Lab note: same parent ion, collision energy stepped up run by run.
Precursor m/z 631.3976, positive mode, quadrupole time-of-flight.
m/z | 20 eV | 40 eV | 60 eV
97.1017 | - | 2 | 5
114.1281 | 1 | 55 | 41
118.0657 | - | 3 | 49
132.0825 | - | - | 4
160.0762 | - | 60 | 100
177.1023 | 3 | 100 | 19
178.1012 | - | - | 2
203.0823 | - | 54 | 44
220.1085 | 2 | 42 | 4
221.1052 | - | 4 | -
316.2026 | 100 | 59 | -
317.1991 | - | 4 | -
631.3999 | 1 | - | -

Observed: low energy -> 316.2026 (C18H26N3O2+) base peak; high energy -> 160.0762 (C10H10NO+) base peak.
Name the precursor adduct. [2M+H]+
Annotate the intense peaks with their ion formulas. 316.2026 C18H26N3O2+; 220.1085 C11H14N3O2+; 203.0823 C11H11N2O2+; 177.1023 C10H13N2O+; 160.0762 C10H10NO+; 118.0657 C8H8N+; 114.1281 C7H16N+
Suggest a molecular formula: C18H25N3O2
In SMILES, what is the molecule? CCCC1(CNC(=O)NCC2CC(=O)Nc3ccccc32)CC1
So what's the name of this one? 1-[(2-oxo-1,2,3,4-tetrahydroquinolin-4-yl)methyl]-3-[(1-propylcyclopropyl)methyl]urea
